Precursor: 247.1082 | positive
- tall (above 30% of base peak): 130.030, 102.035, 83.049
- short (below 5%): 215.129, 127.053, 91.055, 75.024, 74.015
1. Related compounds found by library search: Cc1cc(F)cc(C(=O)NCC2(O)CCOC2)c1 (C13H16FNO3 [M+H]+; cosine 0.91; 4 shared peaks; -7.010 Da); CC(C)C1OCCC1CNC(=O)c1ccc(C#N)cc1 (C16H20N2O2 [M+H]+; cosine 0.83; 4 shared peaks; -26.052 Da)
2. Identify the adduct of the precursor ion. [M+H]+
3. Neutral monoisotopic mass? 246.1004
4. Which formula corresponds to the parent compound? C13H14N2O3
5. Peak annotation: 130.030 C8H4NO+, 102.035 C7H4N+, 83.049 C5H7O+
6. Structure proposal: N#Cc1cccc(C(=O)NCC2(O)CCOC2)c1
7. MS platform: Bruker timsTOF Pro 2
8. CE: 40 eV
9. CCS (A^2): 158.7
